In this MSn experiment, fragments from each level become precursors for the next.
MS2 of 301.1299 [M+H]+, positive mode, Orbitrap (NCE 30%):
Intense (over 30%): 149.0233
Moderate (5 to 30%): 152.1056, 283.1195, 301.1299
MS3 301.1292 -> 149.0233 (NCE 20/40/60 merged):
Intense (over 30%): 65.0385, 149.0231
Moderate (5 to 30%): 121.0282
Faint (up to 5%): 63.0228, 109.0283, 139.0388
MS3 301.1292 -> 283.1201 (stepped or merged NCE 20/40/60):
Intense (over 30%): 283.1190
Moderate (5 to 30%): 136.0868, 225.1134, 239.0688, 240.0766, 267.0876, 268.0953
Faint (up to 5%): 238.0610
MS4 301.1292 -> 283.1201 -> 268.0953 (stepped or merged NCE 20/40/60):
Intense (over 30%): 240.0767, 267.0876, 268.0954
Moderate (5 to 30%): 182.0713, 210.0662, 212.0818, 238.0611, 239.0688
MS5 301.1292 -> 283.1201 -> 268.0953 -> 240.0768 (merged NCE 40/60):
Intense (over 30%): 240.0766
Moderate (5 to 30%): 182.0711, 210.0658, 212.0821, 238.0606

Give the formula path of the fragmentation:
C15H17N4O3+ -(C7H12N4)-> C8H5O3+
C15H17N4O3+ -(H2O)-> C15H15N4O2+ -(CH3)-> C14H12N4O2+ -(CH2N)-> C13H10N3O2+
formula: C15H16N4O3
smiles: CN(C)c1nccc(CNC(=O)c2ccc3c(c2)OCO3)n1
